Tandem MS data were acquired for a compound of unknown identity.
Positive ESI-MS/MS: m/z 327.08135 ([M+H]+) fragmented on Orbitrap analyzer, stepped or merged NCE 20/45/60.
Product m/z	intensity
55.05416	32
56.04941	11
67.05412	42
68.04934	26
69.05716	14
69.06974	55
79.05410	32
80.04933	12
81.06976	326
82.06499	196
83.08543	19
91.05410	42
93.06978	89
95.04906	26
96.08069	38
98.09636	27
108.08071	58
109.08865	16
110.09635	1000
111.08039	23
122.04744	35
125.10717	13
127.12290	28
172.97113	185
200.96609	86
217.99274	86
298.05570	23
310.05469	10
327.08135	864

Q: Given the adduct [M+H]+, what is the neutral mass? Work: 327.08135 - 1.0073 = 326.0741 Da.
The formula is C13H19BrN4O (-0.5 ppm, RDBE 6).
Formulas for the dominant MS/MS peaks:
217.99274 C6H9BrN3O+, loss of C7H11N
200.96609 C6H6BrN2O+, loss of C7H14N2
172.97113 C5H6BrN2+, loss of C8H14N2O
110.09635 C7H12N+, loss of C6H8BrN3O
93.06978 C7H9+, loss of C6H11BrN4O
82.06499 C5H8N+, loss of C8H12BrN3O
81.06976 C6H9+, loss of C7H11BrN4O
Fragmentation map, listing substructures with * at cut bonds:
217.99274 *NC(=O)Cc1c(Br)cnn1C
200.96609 *C(=O)Cc1c(Br)cnn1C
172.97113 *Cc1c(Br)cnn1C
110.09635 *C12CCCC1NCC2
Confirmed: C1CC2(NC(=O)Cc3c(Br)cnn3C)CCCC2N1 (C13H19BrN4O).
